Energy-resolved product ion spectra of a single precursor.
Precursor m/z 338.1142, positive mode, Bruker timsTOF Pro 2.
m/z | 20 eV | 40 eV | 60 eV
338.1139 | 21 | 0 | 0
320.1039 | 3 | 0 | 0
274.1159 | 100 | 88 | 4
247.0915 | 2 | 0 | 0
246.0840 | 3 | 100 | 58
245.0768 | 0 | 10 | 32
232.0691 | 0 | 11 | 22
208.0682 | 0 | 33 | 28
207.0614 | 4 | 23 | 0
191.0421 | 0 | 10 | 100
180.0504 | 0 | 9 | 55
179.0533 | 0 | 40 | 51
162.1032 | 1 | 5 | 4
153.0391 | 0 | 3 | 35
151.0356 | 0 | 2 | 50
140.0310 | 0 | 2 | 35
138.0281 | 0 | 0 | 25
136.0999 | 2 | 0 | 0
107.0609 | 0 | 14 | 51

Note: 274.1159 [C15H14F2N3+] is the top peak at low CE, replaced by 191.0421 [C10H5F2N2+] once the energy is high.
Q: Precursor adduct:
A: [M+H]+
Q: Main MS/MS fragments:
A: 274.1159 C15H14F2N3+; 246.0840 C13H10F2N3+; 232.0691 C12H8F2N3+; 208.0682 C10H8F2N3+; 191.0421 C10H5F2N2+
Q: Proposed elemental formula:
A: C16H17F2N3OS
Q: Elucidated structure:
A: CS(=O)C1(CNc2ccc(-c3c(F)cccc3F)nn2)CCC1
